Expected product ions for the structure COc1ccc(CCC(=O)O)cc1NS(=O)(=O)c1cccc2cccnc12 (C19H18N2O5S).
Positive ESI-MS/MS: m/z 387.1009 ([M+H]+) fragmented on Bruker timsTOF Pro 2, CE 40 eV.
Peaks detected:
strong (>30%): 180.0663 [C9H10NO3+] 195.0898
medium (5-30%): 134.0609 [C8H8NO+] 136.0764 [C8H10NO+]
weak (<5%): 150.0924 [C9H12NO+] 177.0793 [C10H11NO2+]
Collision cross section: 173.7
